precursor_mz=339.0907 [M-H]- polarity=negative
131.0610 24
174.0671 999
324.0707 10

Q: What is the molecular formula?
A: C17H16N4O2S
Q: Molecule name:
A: N-[3-(3-methoxyphenyl)-1,2,4-thiadiazol-5-yl]-2,6-dimethylpyridine-3-carboxamide
Q: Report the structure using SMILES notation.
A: COc1cccc(-c2nsc(NC(=O)c3ccc(C)nc3C)n2)c1
Q: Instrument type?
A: Bruker timsTOF Pro 2
Q: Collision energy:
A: 40 eV
Q: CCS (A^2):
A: 187.6
